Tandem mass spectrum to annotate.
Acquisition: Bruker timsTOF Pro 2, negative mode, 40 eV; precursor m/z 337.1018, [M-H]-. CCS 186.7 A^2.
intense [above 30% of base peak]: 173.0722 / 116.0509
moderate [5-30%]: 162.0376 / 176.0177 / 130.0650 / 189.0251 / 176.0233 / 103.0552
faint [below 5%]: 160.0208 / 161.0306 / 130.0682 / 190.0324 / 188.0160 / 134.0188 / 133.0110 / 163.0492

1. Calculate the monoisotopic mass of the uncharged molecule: 338.1089
2. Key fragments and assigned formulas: 189.0251 C10H7NOS-, 176.0177 C9H6NOS-, 162.0376 C9H8NS-, 130.0650 C9H8N-, 116.0509 C8H6N-
3. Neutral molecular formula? C19H18N2O2S
4. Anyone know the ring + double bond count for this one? 12
5. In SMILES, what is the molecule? Cc1ccccc1CNC(=O)Cn1cc(-c2ccccc2)sc1=O
